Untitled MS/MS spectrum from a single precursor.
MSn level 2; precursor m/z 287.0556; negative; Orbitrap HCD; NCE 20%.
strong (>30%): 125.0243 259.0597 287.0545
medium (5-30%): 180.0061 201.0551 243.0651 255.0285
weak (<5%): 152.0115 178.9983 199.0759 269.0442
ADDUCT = [M-H]-
PRECURSOR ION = C15H11O6-
NEUTRAL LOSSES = CO (carbon monoxide) to 259.0597
FORMULA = C15H12O6
SMILES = O=C1c2c(O)cc(O)cc2OC1(O)Cc1ccc(O)cc1
NAME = Maesopsin
MAIN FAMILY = Rhamnaceae
